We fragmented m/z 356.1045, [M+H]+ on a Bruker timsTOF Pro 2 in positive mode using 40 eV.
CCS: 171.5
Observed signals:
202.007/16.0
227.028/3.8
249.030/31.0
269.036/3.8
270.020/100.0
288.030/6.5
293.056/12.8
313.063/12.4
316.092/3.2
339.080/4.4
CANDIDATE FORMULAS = C16H16F3N3OS (+1.7 ppm), C15H15F2N3O5 (-2.1 ppm), C12H16F3N3O6 (-5.3 ppm); 99 CHNOPSFCl formulas within 10 ppm
FORMULA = C16H16F3N3OS
RDBE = 9
GROUPS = amide, secondary amine, benzene ring, piperazine, thiazole, trifluoromethyl
SMILES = O=C(c1csc(Cc2cccc(C(F)(F)F)c2)n1)N1CCNCC1
NAME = 1-(2-{[3-(trifluoromethyl)phenyl]methyl}-1,3-thiazole-4-carbonyl)piperazine
